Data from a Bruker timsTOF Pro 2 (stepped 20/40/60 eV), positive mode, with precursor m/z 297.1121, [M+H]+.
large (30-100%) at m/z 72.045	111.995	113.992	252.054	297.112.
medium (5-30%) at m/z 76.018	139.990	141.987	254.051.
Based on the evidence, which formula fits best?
C13H17ClN4O2
Does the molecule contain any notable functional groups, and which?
amide, urea, pyridine, piperazine, aryl chloride
Canonical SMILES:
CN(C)C(=O)N1CCN(C(=O)c2cc(Cl)ccn2)CC1
